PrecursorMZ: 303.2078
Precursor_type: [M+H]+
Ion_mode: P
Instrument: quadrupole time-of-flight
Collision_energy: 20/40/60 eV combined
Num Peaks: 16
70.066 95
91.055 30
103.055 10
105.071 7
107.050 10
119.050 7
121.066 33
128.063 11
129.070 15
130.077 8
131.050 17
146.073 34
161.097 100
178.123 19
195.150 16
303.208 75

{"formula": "C18H26N2O2", "smiles": "COc1ccc(C2CCCN2C(=O)NC2CCCCC2)cc1"}
